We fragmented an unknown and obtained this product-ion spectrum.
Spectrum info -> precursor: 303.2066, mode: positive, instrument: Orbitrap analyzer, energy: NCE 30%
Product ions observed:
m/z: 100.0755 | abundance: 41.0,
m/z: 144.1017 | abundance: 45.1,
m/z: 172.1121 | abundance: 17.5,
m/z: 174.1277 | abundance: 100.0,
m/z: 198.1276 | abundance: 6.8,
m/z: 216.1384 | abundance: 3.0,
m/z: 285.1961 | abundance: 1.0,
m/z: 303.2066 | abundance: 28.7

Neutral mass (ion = [M+H]+): 303.2066 - 1.0073 = 302.1993 Da.
Formula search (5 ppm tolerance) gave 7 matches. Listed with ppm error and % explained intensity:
C18H26N2O2 -0.3 ppm, 100%
C15H27FN2O3 -4.1 ppm, 40%
C11H23FN8O +4.8 ppm, 78%
Second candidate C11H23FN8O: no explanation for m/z 144.1017. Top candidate C18H26N2O2: C7H14NO2+.
Formula C18H26N2O2 matches the most product ion signal (-0.3 ppm, 7 rings plus double bonds).
Main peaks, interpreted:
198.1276 C14H16N+, loss of C4H11NO2
174.1277 C12H16N+, loss of C6H11NO2
172.1121 C12H14N+, loss of C6H13NO2
144.1017 C7H14NO2+, loss of C11H13N
100.0755 C5H10NO+, loss of C13H17NO; methylene-morpholinium
Candidate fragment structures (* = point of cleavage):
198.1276 *CC(*)Cn1c(C)c(C)c2cc(C)ccc21
174.1277 *Cn1c(C)c(C)c2cc(C)ccc21
172.1121 *Cn1c(C)c(C)c2cc(C)ccc21
144.1017 *CC(O)CN1CCOCC1
Solution: 1-(4-morpholinyl)-3-(2,3,5-trimethyl-1H-indol-1-yl)-2-propanol (C18H26N2O2), SMILES Cc1ccc2c(c1)c(C)c(C)n2CC(O)CN1CCOCC1.
